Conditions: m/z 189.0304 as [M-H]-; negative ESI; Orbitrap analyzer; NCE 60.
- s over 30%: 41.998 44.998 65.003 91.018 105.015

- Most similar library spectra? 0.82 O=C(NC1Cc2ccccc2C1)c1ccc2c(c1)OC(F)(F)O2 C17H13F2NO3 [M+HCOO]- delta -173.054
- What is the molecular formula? C9H6N2O3
- Assigned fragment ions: 91.018 C6H3O-; 44.998 CHO2-
- Note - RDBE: 8
- Top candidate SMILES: c1cc(-c2ncno2)ccc1C(=O)O
